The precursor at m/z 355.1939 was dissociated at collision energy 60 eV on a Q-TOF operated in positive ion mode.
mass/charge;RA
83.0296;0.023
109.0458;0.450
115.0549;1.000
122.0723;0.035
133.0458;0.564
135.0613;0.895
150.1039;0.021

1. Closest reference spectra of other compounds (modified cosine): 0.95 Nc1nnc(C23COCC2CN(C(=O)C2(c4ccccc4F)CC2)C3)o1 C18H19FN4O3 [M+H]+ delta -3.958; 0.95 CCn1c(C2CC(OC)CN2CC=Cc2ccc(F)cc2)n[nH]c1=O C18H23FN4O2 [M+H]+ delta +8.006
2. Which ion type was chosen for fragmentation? [M+H]+
3. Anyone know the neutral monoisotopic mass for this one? 354.1856
4. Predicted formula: C20H23FN4O
5. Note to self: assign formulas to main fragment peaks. 135.0613 C9H8F+, 133.0458 C9H6F+, 109.0458 C7H6F+
6. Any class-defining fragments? 109.0458 = fluorobenzyl
7. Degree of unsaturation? 11
8. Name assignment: 1-[1-(3-fluorophenyl)cyclopropanecarbonyl]-4-(6-methylpyridazin-3-yl)-1,4-diazepane
9. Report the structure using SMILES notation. Cc1ccc(N2CCCN(C(=O)C3(c4cccc(F)c4)CC3)CC2)nn1
